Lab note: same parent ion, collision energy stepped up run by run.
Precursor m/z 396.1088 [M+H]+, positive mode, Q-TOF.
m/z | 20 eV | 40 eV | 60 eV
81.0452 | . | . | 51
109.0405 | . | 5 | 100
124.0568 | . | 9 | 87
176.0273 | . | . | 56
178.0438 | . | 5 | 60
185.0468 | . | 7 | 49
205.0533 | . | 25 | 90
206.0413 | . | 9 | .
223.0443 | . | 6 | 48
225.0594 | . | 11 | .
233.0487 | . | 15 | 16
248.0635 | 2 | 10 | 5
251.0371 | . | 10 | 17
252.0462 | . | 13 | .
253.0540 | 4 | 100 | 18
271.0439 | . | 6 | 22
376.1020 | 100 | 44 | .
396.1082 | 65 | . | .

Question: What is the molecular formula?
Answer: C17H13F4N5O2
Question: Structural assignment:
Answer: COc1ccc(-n2ncc(C(=O)N(C)c3ccc(F)cc3)c2C(F)(F)F)nn1
